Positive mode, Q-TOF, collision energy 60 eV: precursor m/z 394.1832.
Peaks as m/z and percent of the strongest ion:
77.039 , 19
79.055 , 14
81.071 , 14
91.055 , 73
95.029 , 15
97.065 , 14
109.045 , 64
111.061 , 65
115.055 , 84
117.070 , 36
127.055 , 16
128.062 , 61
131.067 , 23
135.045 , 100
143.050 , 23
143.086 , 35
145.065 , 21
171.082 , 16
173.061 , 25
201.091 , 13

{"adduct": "[M+H]+", "neutral_mass": "393.1752", "precursor_ion": "C21H26F2NO4+", "fragments": "145.065 C10H9O+; 143.086 C11H11+; 135.045 C8H7O2+; 131.067 C7H9F2+; 128.062 C10H8+; 127.055 C10H7+; 109.045 C7H6F+; 91.055 C7H7+", "formula": "C21H25F2NO4", "rdbe": "9", "groups": "amide; benzene ring", "smiles": "O=C(NCC1(c2ccc3c(c2)OCO3)CCOCC1)C1CCCC2C1C2(F)F"}
